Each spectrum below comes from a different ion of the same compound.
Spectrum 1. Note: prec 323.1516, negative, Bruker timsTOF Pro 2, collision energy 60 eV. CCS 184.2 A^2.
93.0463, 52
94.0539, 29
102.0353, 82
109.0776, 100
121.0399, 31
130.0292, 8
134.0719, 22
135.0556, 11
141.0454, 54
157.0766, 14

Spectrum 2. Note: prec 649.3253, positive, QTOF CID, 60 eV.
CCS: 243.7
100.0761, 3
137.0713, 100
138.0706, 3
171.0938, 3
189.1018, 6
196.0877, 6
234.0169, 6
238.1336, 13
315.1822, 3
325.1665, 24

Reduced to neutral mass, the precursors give 324.1589 from 323.1516 as [M-H]-; 324.1590 from 649.3253 as [2M+H]+.
What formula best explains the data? C18H20N4O2
Major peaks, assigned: from the [2M+H]+ precursor, 325.1665 C18H21N4O2+, 238.1336 C15H16N3+, 189.1018 C11H13N2O+, 137.0713 C7H9N2O+
Which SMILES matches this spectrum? CC(C)c1[nH]ncc1C(=O)N1CCOC(c2cccc(C#N)c2)C1
Substance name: 3-{4-[5-(propan-2-yl)-1H-pyrazole-4-carbonyl]morpholin-2-yl}benzonitrile
